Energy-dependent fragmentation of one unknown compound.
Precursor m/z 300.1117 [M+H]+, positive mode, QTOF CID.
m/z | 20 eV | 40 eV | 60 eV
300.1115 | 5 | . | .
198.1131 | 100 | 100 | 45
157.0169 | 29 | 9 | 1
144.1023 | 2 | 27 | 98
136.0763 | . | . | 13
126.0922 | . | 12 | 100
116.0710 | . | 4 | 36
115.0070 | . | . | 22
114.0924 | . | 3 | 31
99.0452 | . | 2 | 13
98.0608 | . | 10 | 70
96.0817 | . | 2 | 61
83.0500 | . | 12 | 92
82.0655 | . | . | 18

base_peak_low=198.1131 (C10H16NO3+); base_peak_high=126.0922 (C7H12NO+)
What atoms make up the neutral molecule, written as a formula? C13H18ClN3O3. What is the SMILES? O=C(CCn1cc(Cl)cn1)N1CCOCC12CCOC2.
